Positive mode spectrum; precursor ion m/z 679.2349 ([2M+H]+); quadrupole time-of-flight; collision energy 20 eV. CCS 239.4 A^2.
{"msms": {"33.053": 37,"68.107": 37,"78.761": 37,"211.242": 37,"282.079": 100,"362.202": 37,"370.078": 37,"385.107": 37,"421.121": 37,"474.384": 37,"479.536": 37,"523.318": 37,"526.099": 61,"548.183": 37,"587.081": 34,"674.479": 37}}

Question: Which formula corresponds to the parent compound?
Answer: C16H21NO5S
Question: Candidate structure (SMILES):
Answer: CC1(NC(=O)c2ccc(S(C)(=O)=O)cc2)CCCCC1C(=O)O
